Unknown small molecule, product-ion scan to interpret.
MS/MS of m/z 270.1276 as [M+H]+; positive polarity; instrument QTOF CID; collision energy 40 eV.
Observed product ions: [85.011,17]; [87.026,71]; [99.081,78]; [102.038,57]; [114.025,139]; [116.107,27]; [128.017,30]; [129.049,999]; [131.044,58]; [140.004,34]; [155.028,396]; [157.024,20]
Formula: C12H19N3O2S
Groups: urea, thiazole
Smiles: CCc1csc(NC(=O)NC(C)C2CCCO2)n1
